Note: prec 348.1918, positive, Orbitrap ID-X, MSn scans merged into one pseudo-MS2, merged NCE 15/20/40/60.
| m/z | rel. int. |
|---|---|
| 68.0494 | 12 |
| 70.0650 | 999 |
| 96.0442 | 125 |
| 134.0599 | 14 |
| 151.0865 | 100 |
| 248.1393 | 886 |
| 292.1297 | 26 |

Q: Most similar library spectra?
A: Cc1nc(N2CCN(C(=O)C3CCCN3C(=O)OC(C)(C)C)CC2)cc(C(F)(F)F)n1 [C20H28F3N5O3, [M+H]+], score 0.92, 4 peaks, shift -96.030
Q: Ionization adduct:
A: [M+H]+
Q: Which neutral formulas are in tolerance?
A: C18H25N3O4 (0.0 ppm), C15H29ClF3NO2 (+1.8 ppm), C19H26FN3S (+4.0 ppm), C16H30NO5P (-4.7 ppm); 19 CHNOPSFCl formulas within 5 ppm
Q: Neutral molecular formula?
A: C18H25N3O4
Q: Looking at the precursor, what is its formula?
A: C18H26N3O4+
Q: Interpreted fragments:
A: 248.1393 C13H18N3O2+; 151.0865 C8H11N2O+; 96.0442 C5H6NO+; 70.0650 C4H8N+
Q: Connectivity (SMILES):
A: CC(C)(C)OC(=O)N1CCCC1C(=O)N1CC(Oc2cccnc2)C1
